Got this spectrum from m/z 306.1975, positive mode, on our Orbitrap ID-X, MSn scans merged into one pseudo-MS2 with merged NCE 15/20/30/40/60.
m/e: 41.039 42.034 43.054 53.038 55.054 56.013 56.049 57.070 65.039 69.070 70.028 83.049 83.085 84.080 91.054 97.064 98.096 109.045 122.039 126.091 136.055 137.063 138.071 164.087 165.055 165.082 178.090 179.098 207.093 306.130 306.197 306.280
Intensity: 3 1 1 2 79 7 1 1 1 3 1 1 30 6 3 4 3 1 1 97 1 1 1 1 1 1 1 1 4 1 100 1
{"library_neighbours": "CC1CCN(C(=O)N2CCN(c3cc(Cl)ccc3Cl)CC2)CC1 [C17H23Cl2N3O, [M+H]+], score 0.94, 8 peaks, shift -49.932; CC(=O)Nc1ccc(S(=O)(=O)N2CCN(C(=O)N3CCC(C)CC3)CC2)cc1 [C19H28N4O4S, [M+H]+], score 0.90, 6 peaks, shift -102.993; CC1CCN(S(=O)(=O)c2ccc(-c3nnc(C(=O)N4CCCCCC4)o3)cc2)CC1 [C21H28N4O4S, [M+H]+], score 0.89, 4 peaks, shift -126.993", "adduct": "[M+H]+", "formula": "C17H24FN3O", "precursor_ion": "C17H25FN3O+", "groups": "aniline nitrogen, urea, benzene ring, piperidine, piperazine, aryl fluoride", "smiles": "CC1CCN(C(=O)N2CCN(c3ccc(F)cc3)CC2)CC1"}
